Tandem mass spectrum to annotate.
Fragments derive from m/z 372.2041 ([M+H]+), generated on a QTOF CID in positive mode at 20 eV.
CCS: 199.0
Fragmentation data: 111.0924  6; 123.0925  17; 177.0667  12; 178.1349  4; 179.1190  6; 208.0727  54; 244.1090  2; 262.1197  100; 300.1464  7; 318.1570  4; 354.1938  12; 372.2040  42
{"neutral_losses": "H2O (water) to 354.1938", "formula": "C19H25N5O3", "smiles": "Cc1nn(C)c(C)c1C1OCCC1NC(=O)c1cnc(OCC2CC2)cn1"}
